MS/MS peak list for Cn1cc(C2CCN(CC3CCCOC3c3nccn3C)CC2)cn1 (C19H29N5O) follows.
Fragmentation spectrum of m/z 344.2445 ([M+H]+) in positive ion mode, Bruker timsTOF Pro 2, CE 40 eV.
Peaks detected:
>30%: 135.092 [C8H11N2+] 178.134 [C10H16N3+] 179.119 [C10H15N2O+] | 5-30%: 70.066 [C4H8N+] 111.056 [C5H7N2O+] 344.246 [C19H30N5O+] | <5%: 97.065 [C6H9O+] 181.133 [C10H17N2O+]
Ion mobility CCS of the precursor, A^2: 186.1
